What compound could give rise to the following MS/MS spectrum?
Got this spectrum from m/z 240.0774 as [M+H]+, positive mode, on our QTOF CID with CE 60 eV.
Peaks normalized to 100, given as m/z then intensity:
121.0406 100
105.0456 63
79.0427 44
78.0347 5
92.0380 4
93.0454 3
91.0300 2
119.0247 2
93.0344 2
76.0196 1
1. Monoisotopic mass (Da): 239.0695
2. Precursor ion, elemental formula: C13H10N3O2+
3. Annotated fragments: 79.0427 C5H5N+, 78.0347 C5H4N+
4. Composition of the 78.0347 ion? C5H4N+
5. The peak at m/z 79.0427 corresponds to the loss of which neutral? C8H5N2O2
6. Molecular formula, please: C13H9N3O2
7. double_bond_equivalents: 11
8. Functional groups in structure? phenol, benzene ring, pyridine
9. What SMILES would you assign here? Oc1cccc(-c2nc(-c3ccncc3)no2)c1
10. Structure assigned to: 3-[3-(pyridin-4-yl)-1,2,4-oxadiazol-5-yl]phenol
